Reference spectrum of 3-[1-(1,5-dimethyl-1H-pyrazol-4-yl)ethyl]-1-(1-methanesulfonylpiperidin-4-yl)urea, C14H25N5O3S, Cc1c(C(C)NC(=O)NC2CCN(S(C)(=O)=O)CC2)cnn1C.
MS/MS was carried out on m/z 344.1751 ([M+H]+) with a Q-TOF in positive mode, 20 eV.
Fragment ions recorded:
STRONG: 123.0924 [C7H11N2+] / 97.0766 [C5H9N2+]
MEDIUM: 248.1074 [C9H18N3O3S+] / 344.1756 [C14H26N5O3S+]
WEAK: 166.0984 [C8H12N3O+]
Collision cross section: 171.2
